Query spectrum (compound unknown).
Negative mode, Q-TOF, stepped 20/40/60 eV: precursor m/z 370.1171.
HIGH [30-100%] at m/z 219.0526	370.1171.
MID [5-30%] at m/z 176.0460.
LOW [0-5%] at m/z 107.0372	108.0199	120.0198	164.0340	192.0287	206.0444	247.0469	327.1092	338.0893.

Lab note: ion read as [M-H]-, so M = 370.1171 + 1.0073 = 371.1244 Da.
Entry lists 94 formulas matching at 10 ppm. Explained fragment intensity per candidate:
C20H16F3N3O -0.5 ppm, 100%
C15H22N3O6P -0.7 ppm, 100%
C14H18FN5O6 +0.7 ppm, 100%
C17H17N5O5 +3.8 ppm, 100%
Candidate C17H17N5O5 preferred (+3.8 ppm, RDBE 12); candidates such as C20H16F3N3O achieve the same coverage only with more heteroatom kinds.
My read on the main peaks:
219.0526 C9H7N4O3-, loss of C8H9NO2
176.0460 C8H6N3O2-, loss of C9H10N2O3
Observed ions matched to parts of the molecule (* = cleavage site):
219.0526 *CCc1nc2c(=O)[nH]c(=O)n(C)c2nc1O
Which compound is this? 3-(7-hydroxy-1-methyl-2,4-dioxo-1,2,3,4-tetrahydropteridin-6-yl)-N-(2-methoxyphenyl)propanamide, C17H17N5O5, SMILES COc1ccccc1NC(=O)CCc1nc2c(=O)[nH]c(=O)n(C)c2nc1O.
